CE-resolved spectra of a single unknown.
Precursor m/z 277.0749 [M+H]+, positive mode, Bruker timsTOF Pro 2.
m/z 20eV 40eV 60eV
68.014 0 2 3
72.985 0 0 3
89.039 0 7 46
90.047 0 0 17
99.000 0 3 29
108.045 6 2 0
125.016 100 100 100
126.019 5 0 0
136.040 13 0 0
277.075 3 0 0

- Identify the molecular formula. C14H13ClN2O2
- Enter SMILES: c1(CNC(=O)c2conc2C2CC2)ccc(Cl)cc1
